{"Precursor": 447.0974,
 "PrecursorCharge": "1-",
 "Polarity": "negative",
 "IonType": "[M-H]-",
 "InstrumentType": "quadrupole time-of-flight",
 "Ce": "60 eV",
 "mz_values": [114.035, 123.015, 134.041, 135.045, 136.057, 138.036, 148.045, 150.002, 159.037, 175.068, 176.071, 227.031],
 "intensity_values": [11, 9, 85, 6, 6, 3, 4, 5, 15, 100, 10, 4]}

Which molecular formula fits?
C20H21FN4O3S2
What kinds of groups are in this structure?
amide; sulfonamide; thioether; benzene ring; pyrazole; aryl fluoride
Propose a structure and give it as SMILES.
n1cc(S(=O)(=O)N(C)CC(=O)Nc2ccccc2SC)c(C)n1-c1ccc(F)cc1
